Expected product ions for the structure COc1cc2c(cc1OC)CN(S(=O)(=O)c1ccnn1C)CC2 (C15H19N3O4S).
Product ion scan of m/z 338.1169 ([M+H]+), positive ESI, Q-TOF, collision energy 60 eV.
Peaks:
large (above 30% of base peak): m/z 81.045 [C4H5N2+], 82.053 [C4H6N2+], 83.061 [C4H7N2+]
medium (5-30%): m/z 121.066 [C8H9O+], 147.023 [C4H7N2O2S+], 148.077 [C9H10NO+], 174.034, 176.072 [C10H10NO2+]
Collision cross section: 175.9
